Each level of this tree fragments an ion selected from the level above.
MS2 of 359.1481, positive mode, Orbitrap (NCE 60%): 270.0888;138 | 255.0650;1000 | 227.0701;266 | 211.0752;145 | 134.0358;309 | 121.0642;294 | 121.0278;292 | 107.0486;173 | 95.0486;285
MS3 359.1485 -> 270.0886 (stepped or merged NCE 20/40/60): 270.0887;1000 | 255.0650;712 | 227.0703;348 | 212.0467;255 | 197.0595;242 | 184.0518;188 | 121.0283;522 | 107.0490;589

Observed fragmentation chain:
C20H23O6+ -(C4H9O2)-> C16H14O4+
{"adduct": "[M+H-H2O]+", "formula": "C20H24O7", "smiles": "CCOC(=O)C(Oc1ccccc1OC)C(O)c1ccc(OC)c(OC)c1"}
